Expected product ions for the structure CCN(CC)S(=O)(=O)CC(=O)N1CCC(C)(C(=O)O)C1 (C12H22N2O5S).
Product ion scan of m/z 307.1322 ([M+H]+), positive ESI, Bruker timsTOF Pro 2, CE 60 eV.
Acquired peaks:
84.081:100[C5H10N+] 142.087:48[C7H12NO2+] 82.066:30[C5H8N+] 74.097:7[C4H12N+] 96.081:7[C6H10N+] 128.071:5[C6H10NO2+] 67.055:5[C5H7+] 68.050:4[C4H6N+] 114.092:4[C6H12NO+] 85.065:4[C5H9O+] 110.061:3[C6H8NO+] 100.076:3[C5H10NO+]
